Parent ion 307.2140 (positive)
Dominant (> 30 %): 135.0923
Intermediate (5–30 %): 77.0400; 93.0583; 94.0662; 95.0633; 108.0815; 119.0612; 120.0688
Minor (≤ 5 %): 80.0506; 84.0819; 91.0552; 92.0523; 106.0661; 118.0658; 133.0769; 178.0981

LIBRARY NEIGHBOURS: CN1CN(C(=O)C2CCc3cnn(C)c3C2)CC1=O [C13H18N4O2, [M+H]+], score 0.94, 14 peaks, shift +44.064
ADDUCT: [M+H]+
CANDIDATE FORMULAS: C16H26N4O2 (+3.7 ppm), C16H34OS2 (+5.3 ppm), C9H23FN10O (+8.8 ppm); 12 CHNOPSFCl formulas within 10 ppm
FORMULA: C16H26N4O2
FRAGMENTS: 135.0923 C8H11N2+; 133.0769 C8H9N2+; 120.0688 C7H8N2+; 119.0612 C7H7N2+; 108.0815 C7H10N+; 106.0661 C7H8N+; 94.0662 C6H8N+; 93.0583 C6H7N+
SMILES: CCOC1CCCN(C(=O)NC2CCCc3c2cnn3C)C1
INSTRUMENT: Bruker timsTOF Pro 2
COLLISION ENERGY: 60 eV
CCS: 174.9
